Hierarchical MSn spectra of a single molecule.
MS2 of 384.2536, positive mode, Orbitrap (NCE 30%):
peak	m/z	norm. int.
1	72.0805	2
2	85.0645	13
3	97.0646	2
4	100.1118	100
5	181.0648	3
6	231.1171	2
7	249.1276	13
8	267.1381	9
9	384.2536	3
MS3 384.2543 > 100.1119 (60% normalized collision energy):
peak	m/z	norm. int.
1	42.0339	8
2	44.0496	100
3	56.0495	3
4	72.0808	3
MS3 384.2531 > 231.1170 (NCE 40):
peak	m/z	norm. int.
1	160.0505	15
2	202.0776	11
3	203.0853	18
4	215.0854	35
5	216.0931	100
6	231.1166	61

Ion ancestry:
C24H34NO3+ -(C18H20O3)-> C6H14N+
C24H34NO3+ -(C6H19NO3)-> C18H15+
1. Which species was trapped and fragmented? [M+H]+
2. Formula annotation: C24H33NO3
3. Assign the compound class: Benzenoids / Naphthalenes
4. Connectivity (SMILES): CCN(CC)CCOC(=O)C(Cc1cccc2ccccc12)CC1CCCO1
